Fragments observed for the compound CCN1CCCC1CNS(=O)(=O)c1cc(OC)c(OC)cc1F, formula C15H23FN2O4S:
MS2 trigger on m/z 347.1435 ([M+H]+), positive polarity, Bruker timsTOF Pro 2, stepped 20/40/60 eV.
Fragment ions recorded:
(347.144, 100) [C15H24FN2O4S+];(155.050, 2) [C8H8FO2+];(112.113, 57) [C7H14N+];(110.097, 2) [C7H12N+];(98.097, 12) [C6H12N+];(84.081, 25) [C5H10N+];(82.065, 3) [C5H8N+]
